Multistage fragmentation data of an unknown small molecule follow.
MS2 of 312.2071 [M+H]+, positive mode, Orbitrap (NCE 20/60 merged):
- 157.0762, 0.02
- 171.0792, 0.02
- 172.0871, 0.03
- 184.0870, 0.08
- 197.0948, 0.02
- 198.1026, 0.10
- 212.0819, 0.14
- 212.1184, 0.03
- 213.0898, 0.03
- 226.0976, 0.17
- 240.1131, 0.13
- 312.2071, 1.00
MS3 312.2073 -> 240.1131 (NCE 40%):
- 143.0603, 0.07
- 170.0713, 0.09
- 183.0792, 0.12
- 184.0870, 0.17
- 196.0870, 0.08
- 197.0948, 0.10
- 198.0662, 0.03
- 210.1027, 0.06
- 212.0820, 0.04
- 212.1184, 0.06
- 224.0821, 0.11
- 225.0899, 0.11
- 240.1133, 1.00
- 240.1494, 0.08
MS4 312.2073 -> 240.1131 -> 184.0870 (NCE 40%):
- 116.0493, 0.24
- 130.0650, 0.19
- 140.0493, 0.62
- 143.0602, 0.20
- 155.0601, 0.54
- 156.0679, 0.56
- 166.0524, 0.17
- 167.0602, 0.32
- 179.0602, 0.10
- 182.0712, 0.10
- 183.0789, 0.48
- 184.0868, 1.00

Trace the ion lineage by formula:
C19H26N3O+ -(C5H12)-> C14H14N3O+ -(C3H4O)-> C11H10N3+
FORMULA	C19H25N3O
CLASS	Organoheterocyclic compounds > Pyridines and derivatives > 3-pyridinecarbonitriles
SMILES	o1cccc1-c1c(C#N)c(N)nc(CCCCC)c1CCCC
